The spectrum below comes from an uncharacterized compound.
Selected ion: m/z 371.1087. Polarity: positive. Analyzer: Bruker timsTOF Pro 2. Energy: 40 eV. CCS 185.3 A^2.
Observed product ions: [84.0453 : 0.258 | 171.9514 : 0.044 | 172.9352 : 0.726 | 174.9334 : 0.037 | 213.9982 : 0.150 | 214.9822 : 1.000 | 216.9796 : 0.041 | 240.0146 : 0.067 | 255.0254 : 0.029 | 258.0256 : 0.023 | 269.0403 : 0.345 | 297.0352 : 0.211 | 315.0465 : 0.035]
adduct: [M+H]+
formula: C15H23BrN4O2
smiles: O=C(NC1CCN(C(C)(C)C)C1=O)c1nn(C(C)C)cc1Br
